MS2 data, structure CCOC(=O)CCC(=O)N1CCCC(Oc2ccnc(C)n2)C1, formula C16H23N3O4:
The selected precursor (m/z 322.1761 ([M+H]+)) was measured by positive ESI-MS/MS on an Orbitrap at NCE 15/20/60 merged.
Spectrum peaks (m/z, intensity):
212.1284 / 100% "C11H18NO3+"; 166.0863 / 6% "C9H12NO2+"; 138.0917 / 5% "C8H12NO+"; 129.0546 / 8% "C6H9O3+"; 101.0235 / 38% "C4H5O3+"; 84.0807 / 82% "C5H10N+"; 73.0284 / 6% "C3H5O2+"; 55.0179 / 4% "C3H3O+"
